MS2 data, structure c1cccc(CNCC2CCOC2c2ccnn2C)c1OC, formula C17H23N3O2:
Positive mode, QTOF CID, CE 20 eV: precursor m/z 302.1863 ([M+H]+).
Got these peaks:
Intense, above 30% of base peak: 121.065 [C8H9O+]
Moderate, 5-30%: 273.160 [C16H21N2O2+],302.187 [C17H24N3O2+],153.103 [C8H13N2O+],91.055 [C7H7+],150.093 [C9H12NO+]
Faint, below 5%: 203.119,93.070 [C7H9+]
